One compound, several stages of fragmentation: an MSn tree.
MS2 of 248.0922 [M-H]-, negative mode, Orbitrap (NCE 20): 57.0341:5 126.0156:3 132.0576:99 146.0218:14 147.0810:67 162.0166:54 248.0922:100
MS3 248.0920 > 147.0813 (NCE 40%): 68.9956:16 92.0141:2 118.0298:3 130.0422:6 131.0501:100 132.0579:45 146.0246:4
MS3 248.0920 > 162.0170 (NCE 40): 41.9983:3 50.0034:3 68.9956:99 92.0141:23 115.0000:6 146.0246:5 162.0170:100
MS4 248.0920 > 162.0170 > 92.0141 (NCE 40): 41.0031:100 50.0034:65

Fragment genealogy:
C13H14NO4- -(C3H3NO3)-> C10H11O-
What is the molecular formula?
C13H15NO4
Name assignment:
2-(4-methoxyphenyl)-1-methyl-5-oxopyrrolidine-3-carboxylic acid
Give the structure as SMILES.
COc1ccc(C2C(C(=O)O)CC(=O)N2C)cc1
